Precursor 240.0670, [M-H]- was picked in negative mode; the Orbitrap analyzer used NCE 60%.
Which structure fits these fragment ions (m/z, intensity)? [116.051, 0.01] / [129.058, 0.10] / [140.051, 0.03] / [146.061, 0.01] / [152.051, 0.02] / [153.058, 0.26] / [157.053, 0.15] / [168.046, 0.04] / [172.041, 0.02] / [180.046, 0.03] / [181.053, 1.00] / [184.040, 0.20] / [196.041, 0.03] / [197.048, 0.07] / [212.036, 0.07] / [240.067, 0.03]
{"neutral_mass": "241.0739", "precursor_ion": "C14H10NO3-", "fragments": "197.048 C12H7NO2-; 181.053 C12H7NO-; 153.058 C11H7N-", "formula": "C14H11NO3", "rdbe": "10", "class": "Organoheterocyclic compounds / Indoles and derivatives", "np_class": "Alkaloids > Tryptophan alkaloids > Carbazole alkaloids", "groups": "ester; phenol; methoxy; benzene ring; indole", "smiles": "COC(=O)c1cc(O)c2[nH]c3ccccc3c2c1", "name": "Clausine E"}
